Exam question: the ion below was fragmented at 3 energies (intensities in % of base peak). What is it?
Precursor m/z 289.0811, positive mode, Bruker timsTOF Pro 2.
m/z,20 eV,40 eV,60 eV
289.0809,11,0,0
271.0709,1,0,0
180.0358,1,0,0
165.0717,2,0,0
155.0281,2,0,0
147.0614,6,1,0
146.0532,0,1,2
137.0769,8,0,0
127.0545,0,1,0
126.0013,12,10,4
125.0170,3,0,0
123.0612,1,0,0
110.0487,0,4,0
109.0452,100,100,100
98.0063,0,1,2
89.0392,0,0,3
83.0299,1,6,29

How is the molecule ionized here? [M+H]+. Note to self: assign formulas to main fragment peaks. 126.0013 C5H4NOS+, 109.0452 C7H6F+. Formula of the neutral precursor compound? C15H13FN2OS. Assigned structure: C(=O)(c1csc(C)n1)N(CC#C)Cc1ccc(F)cc1.
